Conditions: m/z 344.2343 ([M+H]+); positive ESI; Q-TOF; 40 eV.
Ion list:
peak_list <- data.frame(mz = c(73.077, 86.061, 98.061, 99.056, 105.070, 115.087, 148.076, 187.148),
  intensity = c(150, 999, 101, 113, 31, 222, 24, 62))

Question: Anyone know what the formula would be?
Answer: C20H29N3O2
Question: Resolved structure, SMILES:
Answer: O=C1CCN(C(=O)NCCc2ccc(C3CCCCC3)cc2)CCN1
